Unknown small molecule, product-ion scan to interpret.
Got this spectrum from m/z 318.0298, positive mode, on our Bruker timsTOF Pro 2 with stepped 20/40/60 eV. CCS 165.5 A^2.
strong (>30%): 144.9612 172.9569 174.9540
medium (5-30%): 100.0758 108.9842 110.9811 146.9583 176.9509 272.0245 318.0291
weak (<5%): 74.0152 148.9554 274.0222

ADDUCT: [M+H]+
FORMULA: C13H13Cl2NO4
GROUPS: carboxylic acid, amide, methoxy, benzene ring, pyrrolidine, aryl chloride
SMILES: COC1(C(=O)O)CCN(C(=O)c2cccc(Cl)c2Cl)C1
